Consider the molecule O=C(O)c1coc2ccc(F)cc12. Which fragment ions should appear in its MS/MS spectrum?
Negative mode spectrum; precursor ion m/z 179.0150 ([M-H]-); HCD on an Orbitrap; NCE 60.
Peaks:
abundant, over 30%: m/z 115.0184 [C8H3O-] 65.0028 135.0246 [C8H4FO-] 41.0029
less abundant, 5 to 30%: m/z 87.0235 [C7H3-] 89.0028 95.0297 151.0194 [C8H4FO2-]
